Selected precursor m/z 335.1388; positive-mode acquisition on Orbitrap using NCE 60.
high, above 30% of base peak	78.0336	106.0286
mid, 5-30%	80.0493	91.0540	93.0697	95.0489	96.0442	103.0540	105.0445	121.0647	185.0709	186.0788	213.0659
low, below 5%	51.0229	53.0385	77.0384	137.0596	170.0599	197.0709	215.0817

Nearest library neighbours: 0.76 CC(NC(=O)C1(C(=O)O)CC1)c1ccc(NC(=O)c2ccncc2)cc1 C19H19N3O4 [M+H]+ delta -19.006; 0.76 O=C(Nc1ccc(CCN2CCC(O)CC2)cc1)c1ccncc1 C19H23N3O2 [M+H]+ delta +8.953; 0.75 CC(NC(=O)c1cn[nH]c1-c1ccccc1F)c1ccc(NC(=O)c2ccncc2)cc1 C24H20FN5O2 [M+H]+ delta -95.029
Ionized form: [M+H]+
Exact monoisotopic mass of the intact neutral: 334.1317
Formulas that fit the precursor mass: C20H18N2O3 (-0.7 ppm), C17H22ClF3O (+1.2 ppm), C13H18N8OS (-2.7 ppm); 31 CHNOPSFCl formulas within 5 ppm
Formula: C20H18N2O3
Top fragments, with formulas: 106.0286 C6H4NO+, 95.0489 C6H7O+, 93.0697 C7H9+, 91.0540 C7H7+, 78.0336 C5H4N+
Proposed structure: O=C(Nc1cccc(OCCOc2ccccc2)c1)c1cccnc1
What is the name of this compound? N-[3-(2-phenoxyethoxy)phenyl]nicotinamide
